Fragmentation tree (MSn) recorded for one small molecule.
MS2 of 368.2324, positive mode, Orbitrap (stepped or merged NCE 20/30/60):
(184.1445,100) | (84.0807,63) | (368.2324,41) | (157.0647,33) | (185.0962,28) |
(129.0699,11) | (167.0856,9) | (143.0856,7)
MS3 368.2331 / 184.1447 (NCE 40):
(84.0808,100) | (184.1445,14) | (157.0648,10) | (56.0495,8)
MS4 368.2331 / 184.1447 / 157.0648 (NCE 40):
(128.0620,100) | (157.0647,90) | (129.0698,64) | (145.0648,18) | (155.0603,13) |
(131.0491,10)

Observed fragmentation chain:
C22H30N3O2+, minus C13H12O gives C9H18N3O+
{"adduct": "[M+H]+", "formula": "C22H29N3O2", "smiles": "O=C(C1CC12CCCc1ccccc12)N1CCCC(N2CCNCC2=O)C1"}
